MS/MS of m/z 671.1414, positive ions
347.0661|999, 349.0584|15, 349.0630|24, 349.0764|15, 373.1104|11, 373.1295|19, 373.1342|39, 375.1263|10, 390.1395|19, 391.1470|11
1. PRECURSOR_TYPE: [2M+Na]+
2. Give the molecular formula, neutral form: C12H15F3N2O3S
3. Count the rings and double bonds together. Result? 5
4. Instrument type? Bruker timsTOF Pro 2
5. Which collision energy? 40 eV
6. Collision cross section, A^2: 248.2
